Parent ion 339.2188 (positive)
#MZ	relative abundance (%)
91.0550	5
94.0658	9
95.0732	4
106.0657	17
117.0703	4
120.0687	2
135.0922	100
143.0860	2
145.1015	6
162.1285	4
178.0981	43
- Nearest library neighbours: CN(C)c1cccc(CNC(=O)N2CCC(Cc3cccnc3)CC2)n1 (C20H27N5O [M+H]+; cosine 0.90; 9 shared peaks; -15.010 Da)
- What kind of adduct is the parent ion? [M+H]+
- Molecular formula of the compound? C20H26N4O
- Which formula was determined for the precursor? C20H27N4O+
- Fragmentation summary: 178.0981 C9H12N3O+, 145.1015 C11H13+, 135.0922 C8H11N2+, 117.0703 C9H9+, 106.0657 C7H8N+, 95.0732 C6H9N+, 94.0658 C6H8N+, 91.0550 C7H7+
- Do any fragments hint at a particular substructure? 91.0550 = benzyl/tropylium
- Equivalents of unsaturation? 10
- SMILES: CN(C)c1cccc(CNC(=O)N2CCC(Cc3ccccc3)C2)n1
- Which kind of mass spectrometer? Bruker timsTOF Pro 2
- Energy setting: 40 eV
- Collision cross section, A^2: 187.1
